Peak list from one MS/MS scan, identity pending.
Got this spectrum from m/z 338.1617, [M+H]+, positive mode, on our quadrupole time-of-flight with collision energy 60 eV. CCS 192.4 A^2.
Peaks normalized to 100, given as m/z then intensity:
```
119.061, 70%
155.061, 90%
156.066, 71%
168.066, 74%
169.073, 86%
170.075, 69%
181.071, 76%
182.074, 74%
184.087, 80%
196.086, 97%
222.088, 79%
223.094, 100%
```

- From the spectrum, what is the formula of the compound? C18H19N5O2
- Propose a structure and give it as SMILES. Cc1nn(C)c2nc(C=Cc3cnn(C4CCC4)c3)cc(C(=O)O)c12
